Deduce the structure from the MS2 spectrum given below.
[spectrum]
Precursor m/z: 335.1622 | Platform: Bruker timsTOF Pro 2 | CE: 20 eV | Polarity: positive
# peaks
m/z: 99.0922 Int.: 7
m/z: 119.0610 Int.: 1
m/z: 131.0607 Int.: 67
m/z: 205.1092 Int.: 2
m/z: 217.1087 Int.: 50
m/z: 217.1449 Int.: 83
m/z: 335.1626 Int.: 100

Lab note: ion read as [M+H]+, so M = 335.1622 - 1.0073 = 334.1549 Da.
48 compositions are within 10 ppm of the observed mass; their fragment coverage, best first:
C15H19FN6O2 -1.3 ppm, 100%
C18H18N6O +2.1 ppm, 100%
C16H23N4O2P -2.8 ppm, 100%
C17H23ClN4O -3.3 ppm, 100%
Candidate C18H18N6O preferred (+2.1 ppm, RDBE 13); candidates such as C15H19FN6O2 achieve the same coverage only with more heteroatom kinds.
Peak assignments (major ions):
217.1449 C12H17N4+, loss of C6H2N2O
217.1087 C11H13N4O+, loss of C7H6N2
131.0607 C8H7N2+, loss of C10H12N4O
99.0922 C5H11N2+, loss of C13H8N4O
Portions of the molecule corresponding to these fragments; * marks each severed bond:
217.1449 *N1CCN(Cc2nc3ccccc3[nH]2)CC1
217.1087 *CN1CCN(C(=O)c2cc(C#N)c[nH]2)CC1
131.0607 *Cc1nc2ccccc2[nH]1
99.0922 *CN1CCN(*)CC1
Pretty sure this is N#Cc1c[nH]c(C(=O)N2CCN(Cc3nc4ccccc4[nH]3)CC2)c1 - formula checks out as C18H18N6O.
